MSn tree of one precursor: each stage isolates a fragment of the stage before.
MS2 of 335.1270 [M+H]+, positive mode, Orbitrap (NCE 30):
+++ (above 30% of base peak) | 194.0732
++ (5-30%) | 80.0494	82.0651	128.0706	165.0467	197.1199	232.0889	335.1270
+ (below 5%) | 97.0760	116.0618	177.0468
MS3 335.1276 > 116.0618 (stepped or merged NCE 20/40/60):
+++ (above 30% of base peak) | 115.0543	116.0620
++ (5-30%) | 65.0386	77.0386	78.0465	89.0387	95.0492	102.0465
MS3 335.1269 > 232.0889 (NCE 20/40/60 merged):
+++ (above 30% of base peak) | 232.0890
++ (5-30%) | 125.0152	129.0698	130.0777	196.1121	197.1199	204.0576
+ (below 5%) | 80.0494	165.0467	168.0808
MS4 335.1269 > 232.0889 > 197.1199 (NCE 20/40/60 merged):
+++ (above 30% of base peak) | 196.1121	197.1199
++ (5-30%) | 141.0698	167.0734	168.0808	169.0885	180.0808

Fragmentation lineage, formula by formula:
C16H20ClN4O2+ -(C7H12ClN4O2)-> C9H8+
Write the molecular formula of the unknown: C16H19ClN4O2. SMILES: O=C(O)Cn1cc(CCN2CCCC2c2cccc(Cl)c2)nn1.
